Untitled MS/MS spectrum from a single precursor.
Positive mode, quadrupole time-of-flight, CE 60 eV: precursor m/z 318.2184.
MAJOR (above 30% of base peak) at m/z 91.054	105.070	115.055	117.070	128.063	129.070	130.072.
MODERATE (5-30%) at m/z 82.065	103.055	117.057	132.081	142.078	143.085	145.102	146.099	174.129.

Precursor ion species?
[M+H]+
Neutral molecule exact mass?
317.2103
Annotated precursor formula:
C18H28N3O2+
What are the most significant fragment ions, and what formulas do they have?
129.070 C10H9+, 128.063 C10H8+, 91.054 C7H7+
What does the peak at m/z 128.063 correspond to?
C10H8+
What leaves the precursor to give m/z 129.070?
C8H19N3O2
MolecularFormula:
C18H27N3O2
Compute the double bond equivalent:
7
Functional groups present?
primary amine; urea; benzene ring; piperidine
Assigned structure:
NCC1(c2ccccc2)CCN(C(=O)NC2CCCOC2)CC1
